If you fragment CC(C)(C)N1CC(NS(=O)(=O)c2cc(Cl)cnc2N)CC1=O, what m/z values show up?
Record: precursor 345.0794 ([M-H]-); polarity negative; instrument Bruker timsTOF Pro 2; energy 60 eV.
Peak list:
77.9651   53, 79.0303   13, 79.9812   26, 124.9907   13, 127.0071   32, 127.9902   41
142.9915   15, 205.9805   100
Collision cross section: 178.1
